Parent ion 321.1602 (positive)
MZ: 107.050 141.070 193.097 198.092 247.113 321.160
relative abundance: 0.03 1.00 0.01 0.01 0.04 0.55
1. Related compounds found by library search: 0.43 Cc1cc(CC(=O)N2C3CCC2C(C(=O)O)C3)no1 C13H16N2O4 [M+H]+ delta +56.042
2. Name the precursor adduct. [M+H]+
3. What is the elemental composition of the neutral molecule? C20H20N2O2
4. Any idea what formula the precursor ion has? C20H21N2O2+
5. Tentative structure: CN(Cc1ccc2ccccc2c1)C(=O)NCc1cccc(O)c1
6. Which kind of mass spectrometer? Bruker timsTOF Pro 2
7. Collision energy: 20 eV
8. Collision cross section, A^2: 177.0
